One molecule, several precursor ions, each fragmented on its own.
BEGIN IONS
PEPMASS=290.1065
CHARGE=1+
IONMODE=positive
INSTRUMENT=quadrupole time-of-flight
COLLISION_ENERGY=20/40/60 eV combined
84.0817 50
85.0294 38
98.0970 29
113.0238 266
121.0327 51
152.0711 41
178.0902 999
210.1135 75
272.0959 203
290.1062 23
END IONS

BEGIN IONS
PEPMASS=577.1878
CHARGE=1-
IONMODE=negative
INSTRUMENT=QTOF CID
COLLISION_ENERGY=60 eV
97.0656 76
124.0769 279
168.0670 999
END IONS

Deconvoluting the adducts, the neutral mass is 289.0992 from 290.1065 as [M+H]+, 289.0975 from 577.1878 as [2M-H]-.
Q: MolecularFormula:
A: C12H19NO5S
Q: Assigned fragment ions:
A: from the [M+H]+ precursor, 272.0959 C12H18NO4S+, 210.1135 C11H16NO3+, 178.0902 C7H16NO2S+, 121.0327 C4H9O2S+, 113.0238 C5H5O3+
Q: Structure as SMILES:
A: CC(CS(C)(=O)=O)N(C(=O)C1CC1C(=O)O)C1CC1
